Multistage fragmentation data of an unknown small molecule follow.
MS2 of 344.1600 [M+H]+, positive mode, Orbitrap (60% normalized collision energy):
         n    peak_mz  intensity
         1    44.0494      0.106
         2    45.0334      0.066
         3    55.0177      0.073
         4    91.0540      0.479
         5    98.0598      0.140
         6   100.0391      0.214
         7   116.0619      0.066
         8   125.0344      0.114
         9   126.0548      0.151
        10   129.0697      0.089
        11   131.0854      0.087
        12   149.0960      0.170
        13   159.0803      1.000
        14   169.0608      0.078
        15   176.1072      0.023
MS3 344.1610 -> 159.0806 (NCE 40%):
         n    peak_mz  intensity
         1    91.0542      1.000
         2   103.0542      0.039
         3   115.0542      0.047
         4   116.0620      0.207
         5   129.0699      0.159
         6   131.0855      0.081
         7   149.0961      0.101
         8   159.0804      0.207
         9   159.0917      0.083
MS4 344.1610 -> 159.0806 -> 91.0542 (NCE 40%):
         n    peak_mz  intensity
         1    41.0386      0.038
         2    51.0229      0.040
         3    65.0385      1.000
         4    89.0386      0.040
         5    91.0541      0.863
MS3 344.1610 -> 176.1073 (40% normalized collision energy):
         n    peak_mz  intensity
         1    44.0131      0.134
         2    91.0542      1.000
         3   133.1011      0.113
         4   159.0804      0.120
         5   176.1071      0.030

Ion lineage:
C18H22N3O4+ -(C7H11N3O3)-> C11H11O+ -(C4H4O)-> C7H7+
C18H22N3O4+ -(C7H8N2O3)-> C11H14NO+
formula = C18H21N3O4
smiles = O=C(NCc1cn(CCO)c(=O)[nH]c1=O)c1ccc2c(c1)CCCC2
